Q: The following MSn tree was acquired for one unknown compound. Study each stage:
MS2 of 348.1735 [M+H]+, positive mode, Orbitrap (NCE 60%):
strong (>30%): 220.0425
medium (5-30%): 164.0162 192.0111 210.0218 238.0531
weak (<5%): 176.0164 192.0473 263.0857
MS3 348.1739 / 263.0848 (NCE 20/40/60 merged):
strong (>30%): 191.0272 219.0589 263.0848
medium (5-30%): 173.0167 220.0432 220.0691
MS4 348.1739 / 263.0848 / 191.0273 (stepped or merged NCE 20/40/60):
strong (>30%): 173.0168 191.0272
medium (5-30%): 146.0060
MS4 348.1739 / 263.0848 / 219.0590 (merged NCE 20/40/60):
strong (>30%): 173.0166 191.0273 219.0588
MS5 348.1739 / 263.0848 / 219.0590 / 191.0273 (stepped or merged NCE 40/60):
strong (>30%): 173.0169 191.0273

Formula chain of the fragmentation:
C18H26N3O2S+, minus C5H11N gives C13H15N2O2S+, minus C4H8O gives C9H7N2OS+
C18H26N3O2S+, minus C5H11N gives C13H15N2O2S+, minus C2H4O gives C11H11N2OS+, minus C2H4 gives C9H7N2OS+
FORMULA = C18H25N3O2S
SMILES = CCn1ccc2sc(C)c(C(=O)N3CCN(C(C)C)CC3)c2c1=O
NAME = 5-ETHYL-2-METHYL-3-[4-(PROPAN-2-YL)PIPERAZINE-1-CARBONYL]-4H,5H-THIENO[3,2-C]PYRIDIN-4-ONE
